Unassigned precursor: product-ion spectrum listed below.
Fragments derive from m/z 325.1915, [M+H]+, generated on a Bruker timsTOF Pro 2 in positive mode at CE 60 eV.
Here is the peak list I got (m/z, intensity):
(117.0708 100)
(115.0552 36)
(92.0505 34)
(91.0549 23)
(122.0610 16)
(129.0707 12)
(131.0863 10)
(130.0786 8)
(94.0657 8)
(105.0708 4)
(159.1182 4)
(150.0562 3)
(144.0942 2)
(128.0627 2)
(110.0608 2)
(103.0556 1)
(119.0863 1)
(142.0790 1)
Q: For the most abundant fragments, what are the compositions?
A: 131.0863 C10H11+; 130.0786 C10H10+; 129.0707 C10H9+; 122.0610 C7H8NO+; 117.0708 C9H9+; 115.0552 C9H7+; 92.0505 C6H6N+; 91.0549 C7H7+
Q: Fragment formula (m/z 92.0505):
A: C6H6N+
Q: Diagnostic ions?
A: 91.0549 = benzyl/tropylium
Q: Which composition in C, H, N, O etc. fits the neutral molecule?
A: C20H24N2O2
Q: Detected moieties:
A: amide; benzene ring; pyridine
Q: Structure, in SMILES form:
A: Cc1cccn(CC(=O)NC2c3ccccc3CCC2(C)C)c1=O
Q: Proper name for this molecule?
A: N-(2,2-dimethyl-1,2,3,4-tetrahydronaphthalen-1-yl)-2-(3-methyl-2-oxo-1,2-dihydropyridin-1-yl)acetamide
